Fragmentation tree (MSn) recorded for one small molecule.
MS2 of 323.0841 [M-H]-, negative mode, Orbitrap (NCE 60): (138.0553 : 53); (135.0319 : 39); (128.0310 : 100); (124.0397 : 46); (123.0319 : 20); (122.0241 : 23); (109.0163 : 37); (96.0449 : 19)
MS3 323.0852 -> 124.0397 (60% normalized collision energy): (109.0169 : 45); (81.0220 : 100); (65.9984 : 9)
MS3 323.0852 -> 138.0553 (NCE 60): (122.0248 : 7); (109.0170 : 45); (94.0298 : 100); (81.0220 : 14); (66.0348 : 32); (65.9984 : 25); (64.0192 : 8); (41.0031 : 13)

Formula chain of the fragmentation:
C15H13F2N2O4- -(C9H7F2NO2)-> C6H6NO2-
C15H13F2N2O4- -(C8H5F2NO2)-> C7H8NO2-
FORMULA: C15H14F2N2O4
SMILES: COc1cn(CC(=O)Nc2ccc(F)cc2F)c(CO)cc1=O
